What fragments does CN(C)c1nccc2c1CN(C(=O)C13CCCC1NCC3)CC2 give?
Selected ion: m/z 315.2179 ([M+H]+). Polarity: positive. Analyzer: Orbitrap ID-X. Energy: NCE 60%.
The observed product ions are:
69.0698   4; 81.0698   8; 82.0650   13; 93.0698   4; 108.0807   4; 110.0964   100; 136.0757   4; 147.0916   4; 149.1073   34; 161.1073   8; 163.1230   14; 178.1340   12
